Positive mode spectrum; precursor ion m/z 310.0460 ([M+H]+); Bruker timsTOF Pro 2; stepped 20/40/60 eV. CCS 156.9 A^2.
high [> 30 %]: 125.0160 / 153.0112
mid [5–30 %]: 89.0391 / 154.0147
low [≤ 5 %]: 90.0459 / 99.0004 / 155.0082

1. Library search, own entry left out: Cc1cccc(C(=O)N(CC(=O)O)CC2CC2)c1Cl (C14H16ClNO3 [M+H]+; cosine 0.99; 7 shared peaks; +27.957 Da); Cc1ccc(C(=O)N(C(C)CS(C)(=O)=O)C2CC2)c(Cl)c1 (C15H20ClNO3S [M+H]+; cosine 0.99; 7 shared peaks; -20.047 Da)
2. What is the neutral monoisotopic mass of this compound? 309.0380
3. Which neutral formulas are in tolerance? C12H11ClF3NO3 (+2.5 ppm), C9H13Cl2N5O3 (-2.7 ppm), C13H6F3N3O3 (+8.4 ppm), C12H17Cl2NO2S (+9.8 ppm); 68 CHNOPSFCl formulas within 10 ppm
4. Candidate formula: C12H11ClF3NO3
5. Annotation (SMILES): Cc1cccc(C(=O)NC(CC(=O)O)C(F)(F)F)c1Cl
